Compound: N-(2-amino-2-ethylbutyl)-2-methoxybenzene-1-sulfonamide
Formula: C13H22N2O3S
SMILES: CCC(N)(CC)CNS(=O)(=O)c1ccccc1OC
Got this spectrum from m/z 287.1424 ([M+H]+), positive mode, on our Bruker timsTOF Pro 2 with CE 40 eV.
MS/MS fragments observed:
70.065:23 77.039:999 79.054:379 83.085:23 84.081:219 95.050:75 97.011:29 98.097:43 99.105:39 123.045:164 125.006:31 171.012:277
Ion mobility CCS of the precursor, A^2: 166.3
